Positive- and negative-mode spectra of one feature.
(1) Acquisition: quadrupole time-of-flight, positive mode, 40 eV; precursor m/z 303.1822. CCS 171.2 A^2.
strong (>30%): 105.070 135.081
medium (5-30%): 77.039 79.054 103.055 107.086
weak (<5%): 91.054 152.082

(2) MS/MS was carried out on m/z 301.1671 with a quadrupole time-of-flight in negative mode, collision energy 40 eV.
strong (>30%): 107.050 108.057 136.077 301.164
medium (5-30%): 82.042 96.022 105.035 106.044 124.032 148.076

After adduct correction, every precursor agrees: 302.1749 from 303.1822 as [M+H]+, 302.1744 from 301.1671 as [M-H]-.
Molecular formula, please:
C16H22N4O2
Peak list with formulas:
from the [M+H]+ precursor, 135.081 C9H11O+; 107.086 C8H11+; 105.070 C8H9+; 103.055 C8H7+; 79.054 C6H7+
Molecular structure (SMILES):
COc1ccc(C)cc1CNCC1CCOC1c1ncn[nH]1
